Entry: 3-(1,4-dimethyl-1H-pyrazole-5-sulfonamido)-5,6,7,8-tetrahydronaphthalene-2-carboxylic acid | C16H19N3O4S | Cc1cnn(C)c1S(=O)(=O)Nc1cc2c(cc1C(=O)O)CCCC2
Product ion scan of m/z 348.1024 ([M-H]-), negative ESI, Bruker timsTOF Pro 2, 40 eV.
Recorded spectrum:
#            peak_mz      I            Ion
1            304.1134     1000         C15H18N3O2S-
2            146.0980     343          C10H12N-
3            240.1509     122
4            224.1197     67
5            225.1272     65
6            158.0156     44           C5H6N2O2S-
7            145.0896     40           C10H11N-
8            348.1025     27           C16H18N3O4S-
CCS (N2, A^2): 177.2
